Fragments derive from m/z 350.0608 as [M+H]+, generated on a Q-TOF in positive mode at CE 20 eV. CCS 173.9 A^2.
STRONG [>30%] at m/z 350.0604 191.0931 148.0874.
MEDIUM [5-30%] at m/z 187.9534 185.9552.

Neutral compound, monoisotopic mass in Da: 349.0538
What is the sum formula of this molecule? C14H16BrN5O
Main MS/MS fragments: 191.0931 C9H11N4O+; 185.9552 C6H5BrNO+; 148.0874 C8H10N3+
What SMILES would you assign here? c1c(Br)cc(C(=O)N2CCCC2c2ccc(N)nn2)n1C
